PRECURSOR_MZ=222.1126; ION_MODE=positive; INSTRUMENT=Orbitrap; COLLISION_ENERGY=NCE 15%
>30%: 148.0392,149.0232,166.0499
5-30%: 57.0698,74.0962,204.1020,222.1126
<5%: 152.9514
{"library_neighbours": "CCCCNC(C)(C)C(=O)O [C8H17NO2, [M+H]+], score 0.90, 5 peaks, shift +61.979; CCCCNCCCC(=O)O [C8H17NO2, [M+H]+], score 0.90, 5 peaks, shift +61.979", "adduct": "[M+H]+", "candidate_formulas": "C12H15NO3 (+0.6 ppm), C10H17F2NS (+1.6 ppm), C7H16ClN5O (+4.5 ppm), C9H16FNO4 (-4.6 ppm)", "formula": "C12H15NO3", "fragments": "204.1020 C12H14NO2+; 166.0499 C8H8NO3+; 149.0232 C8H5O3+; 148.0392 C8H6NO2+; 74.0962 C4H12N+; 57.0698 C4H9+", "diagnostic_ions": "57.0698 = butyl cation", "smiles": "CC(C)(C)NC(=O)c1ccccc1C(=O)O"}
